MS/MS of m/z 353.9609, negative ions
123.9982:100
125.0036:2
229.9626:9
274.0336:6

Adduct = [M-H]-
Neutral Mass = 354.9678
Formula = C14H11BrFNO2S
Neutral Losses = BrH (hydrogen bromide) to 274.0336
Name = 2-(4-bromo-2-fluorophenyl)-2-[(4-hydroxyphenyl)sulfanyl]acetamide
Smiles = NC(=O)C(Sc1ccc(O)cc1)c1ccc(Br)cc1F
Instrument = Bruker timsTOF Pro 2
Collision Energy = 20 eV
Ccs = 171.8
